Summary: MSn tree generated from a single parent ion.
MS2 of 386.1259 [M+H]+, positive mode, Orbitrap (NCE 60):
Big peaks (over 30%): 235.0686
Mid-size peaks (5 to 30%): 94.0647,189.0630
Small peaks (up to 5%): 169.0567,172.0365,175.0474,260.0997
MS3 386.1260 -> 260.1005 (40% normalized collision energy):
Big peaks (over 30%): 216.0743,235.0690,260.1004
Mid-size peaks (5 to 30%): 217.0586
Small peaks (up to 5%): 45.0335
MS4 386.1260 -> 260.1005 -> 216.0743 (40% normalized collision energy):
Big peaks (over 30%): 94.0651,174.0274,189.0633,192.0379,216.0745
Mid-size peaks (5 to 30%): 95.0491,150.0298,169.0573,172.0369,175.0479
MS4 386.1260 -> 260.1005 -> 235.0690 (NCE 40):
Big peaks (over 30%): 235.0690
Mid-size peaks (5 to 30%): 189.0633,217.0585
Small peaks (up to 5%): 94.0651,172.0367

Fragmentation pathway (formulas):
C16H19F3N5OS+ -(C5H6N2S)-> C11H13F3N3O+ -(C2H4O)-> C9H9F3N3+
- Chemical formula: C16H18F3N5OS
- Can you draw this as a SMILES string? O=C(c1nc(C(F)(F)F)n2c1CCCC2)N1CCN(c2nccs2)CC1
